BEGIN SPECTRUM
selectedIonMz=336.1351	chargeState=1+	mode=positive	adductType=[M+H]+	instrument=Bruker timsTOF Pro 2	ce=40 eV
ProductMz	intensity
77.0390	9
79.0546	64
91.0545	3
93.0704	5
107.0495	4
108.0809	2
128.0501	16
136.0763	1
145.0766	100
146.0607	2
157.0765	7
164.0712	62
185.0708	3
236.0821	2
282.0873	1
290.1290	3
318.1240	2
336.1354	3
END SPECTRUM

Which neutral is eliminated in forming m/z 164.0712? C10H8N2O
Neutral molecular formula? C19H17N3O3
IHD? 13
Compound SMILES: O=C(CN1C(=O)C2CC=CCC2C1=O)Nc1ccc2ccccc2n1
